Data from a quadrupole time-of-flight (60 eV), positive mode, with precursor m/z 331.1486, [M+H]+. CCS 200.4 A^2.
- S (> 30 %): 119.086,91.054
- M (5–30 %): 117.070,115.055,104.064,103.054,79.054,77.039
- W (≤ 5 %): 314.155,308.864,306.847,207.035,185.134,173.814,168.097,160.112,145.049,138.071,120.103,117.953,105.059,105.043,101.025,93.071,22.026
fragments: 119.086 C9H11+; 117.070 C9H9+; 115.055 C9H7+; 104.064 C8H8+; 103.054 C8H7+; 91.054 C7H7+; 79.054 C6H7+; 77.039 C6H5+
diagnostic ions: 91.054 = benzyl/tropylium, 77.039 = phenyl
formula: C18H22N2O2S
smiles: Cc1ccc(CNc2cccc(S(=O)(=O)NC3CC3)c2)cc1C
